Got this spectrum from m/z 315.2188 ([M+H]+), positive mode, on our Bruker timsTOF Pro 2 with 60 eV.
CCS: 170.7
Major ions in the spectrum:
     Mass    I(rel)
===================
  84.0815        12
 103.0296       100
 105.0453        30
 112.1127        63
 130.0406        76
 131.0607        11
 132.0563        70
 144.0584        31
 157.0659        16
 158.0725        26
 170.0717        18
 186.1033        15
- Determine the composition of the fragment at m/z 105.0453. C6H5N2+
- Neutral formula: C18H26N4O
- Contained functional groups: tertiary amine; nitrile; pyridine; piperidine
- Enter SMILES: N#Cc1ccc(N2CCC(OCCN3CCCCC3)CC2)cn1
